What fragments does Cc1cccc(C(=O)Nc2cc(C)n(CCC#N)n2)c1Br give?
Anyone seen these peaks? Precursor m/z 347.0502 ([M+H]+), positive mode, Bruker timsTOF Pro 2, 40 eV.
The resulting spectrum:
mass=90.0467, intensity=3, assignment=C7H6+
mass=94.0532, intensity=4, assignment=C5H6N2+
mass=124.0514, intensity=4, assignment=C5H6N3O+
mass=168.9649, intensity=27, assignment=C7H6Br+
mass=196.9600, intensity=100, assignment=C8H6BrO+
mass=276.0139, intensity=19, assignment=C12H11BrN3+
mass=329.0397, intensity=28, assignment=C15H14BrN4+
